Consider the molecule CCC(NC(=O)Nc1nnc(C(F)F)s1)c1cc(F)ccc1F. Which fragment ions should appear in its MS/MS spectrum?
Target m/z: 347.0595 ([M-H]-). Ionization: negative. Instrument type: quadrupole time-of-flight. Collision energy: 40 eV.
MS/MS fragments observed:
72.987: 9%
74.971: 4%
81.976: 6%
108.981: 3%
129.989: 32% = C3HFN3S-
149.994: 100% = C3H2F2N3S-
CCS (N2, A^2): 177.4
